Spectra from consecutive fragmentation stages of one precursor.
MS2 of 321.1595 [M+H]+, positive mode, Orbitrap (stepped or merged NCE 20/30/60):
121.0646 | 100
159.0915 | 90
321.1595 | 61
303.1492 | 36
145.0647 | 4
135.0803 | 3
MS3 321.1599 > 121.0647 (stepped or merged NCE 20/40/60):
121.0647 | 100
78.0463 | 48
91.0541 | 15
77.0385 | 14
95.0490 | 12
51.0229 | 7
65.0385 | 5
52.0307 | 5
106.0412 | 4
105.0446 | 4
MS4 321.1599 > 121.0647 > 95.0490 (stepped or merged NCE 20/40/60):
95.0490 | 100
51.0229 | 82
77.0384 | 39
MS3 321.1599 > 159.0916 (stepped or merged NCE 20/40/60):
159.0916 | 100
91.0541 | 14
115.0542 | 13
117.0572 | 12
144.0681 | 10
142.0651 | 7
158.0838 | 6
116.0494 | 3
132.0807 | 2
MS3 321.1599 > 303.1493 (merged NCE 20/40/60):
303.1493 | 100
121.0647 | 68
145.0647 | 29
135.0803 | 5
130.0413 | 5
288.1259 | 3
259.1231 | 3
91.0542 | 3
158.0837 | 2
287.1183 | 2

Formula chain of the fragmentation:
C20H21N2O2+ -(C12H12N2O)-> C8H9O+ -(C2H2)-> C6H7O+
C20H21N2O2+ -(C10H10O2)-> C10H11N2+
C20H21N2O2+ -(H2O)-> C20H19N2O+
Q: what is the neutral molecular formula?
C20H20N2O2
State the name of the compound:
3-(4-methoxyphenyl)-N-(2-methylquinolin-8-yl)propanamide
Deduced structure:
COc1ccc(CCC(=O)Nc2cccc3ccc(C)nc23)cc1
